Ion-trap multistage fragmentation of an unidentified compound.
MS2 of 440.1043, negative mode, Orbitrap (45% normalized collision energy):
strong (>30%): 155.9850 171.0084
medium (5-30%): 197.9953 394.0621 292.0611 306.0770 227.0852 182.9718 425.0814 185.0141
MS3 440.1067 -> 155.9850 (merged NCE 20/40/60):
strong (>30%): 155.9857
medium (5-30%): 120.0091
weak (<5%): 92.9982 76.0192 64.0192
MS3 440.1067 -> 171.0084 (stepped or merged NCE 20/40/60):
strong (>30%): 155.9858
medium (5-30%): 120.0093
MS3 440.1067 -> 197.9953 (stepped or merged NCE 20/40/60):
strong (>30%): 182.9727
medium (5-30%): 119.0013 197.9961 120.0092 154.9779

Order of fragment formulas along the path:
C19H23ClN3O5S- -(C11H18N2O2S)-> C8H5ClNO3-
Q: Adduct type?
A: [M-H]-
Q: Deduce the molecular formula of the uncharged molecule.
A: C19H24ClN3O5S
Q: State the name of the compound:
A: N-(5-CHLORO-2,4-DIMETHOXYPHENYL)-3,5-DIMETHYL-4-(PYRROLIDINE-1-SULFONYL)-1H-PYRROLE-2-CARBOXAMIDE
Q: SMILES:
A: COc1cc(OC)c(NC(=O)c2[nH]c(C)c(S(=O)(=O)N3CCCC3)c2C)cc1Cl
